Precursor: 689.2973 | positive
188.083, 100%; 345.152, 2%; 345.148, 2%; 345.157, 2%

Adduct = [2M+H]+
Formula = C18H18F2N4O
Rdbe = 11
Instrument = Bruker timsTOF Pro 2
Collision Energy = 40 eV
Ccs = 237.8
